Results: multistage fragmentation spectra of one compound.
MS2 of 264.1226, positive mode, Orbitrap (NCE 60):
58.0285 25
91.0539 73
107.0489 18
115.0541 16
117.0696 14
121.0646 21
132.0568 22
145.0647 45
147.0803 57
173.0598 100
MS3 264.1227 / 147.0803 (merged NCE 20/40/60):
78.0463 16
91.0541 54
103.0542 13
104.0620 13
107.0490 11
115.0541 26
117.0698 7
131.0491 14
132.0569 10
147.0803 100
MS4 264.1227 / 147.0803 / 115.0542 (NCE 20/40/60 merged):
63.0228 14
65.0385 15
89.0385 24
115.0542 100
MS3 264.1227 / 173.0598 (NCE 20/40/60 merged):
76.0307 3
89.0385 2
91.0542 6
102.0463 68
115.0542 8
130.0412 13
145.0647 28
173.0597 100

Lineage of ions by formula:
C14H18NO4+, minus C4H7NO3 gives C10H11O+, minus CH4O gives C9H7+
C14H18NO4+, minus C3H9NO2 gives C11H9O2+
{"adduct": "[M+H]+", "formula": "C14H17NO4", "name": "2-(4-methoxyphenyl)-1-methyl-6-oxopiperidine-3-carboxylic acid", "smiles": "c1cc(C2C(C(=O)O)CCC(=O)N2C)ccc1OC"}
